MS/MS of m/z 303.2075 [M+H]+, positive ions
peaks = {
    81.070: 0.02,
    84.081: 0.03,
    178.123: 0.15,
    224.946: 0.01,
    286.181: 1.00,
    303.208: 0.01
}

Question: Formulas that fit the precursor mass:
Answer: C11H26N8S (+0.4 ppm), C15H27FN2O3 (-1.1 ppm), C18H26N2O2 (+2.6 ppm), C17H31ClO2 (-3.4 ppm), C8H24F2N8O2 (+4.0 ppm); 6 CHNOPSFCl formulas within 5 ppm
Question: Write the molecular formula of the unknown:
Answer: C18H26N2O2
Question: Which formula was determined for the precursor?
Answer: C18H27N2O2+
Question: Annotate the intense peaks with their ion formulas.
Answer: 286.181 C18H24NO2+; 178.123 C11H16NO+
Question: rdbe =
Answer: 7
Question: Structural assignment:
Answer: NC1CCC(C(=O)N2CCC(Oc3ccccc3)CC2)CC1
Question: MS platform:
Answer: Orbitrap ID-X
Question: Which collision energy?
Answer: 20% (normalized)
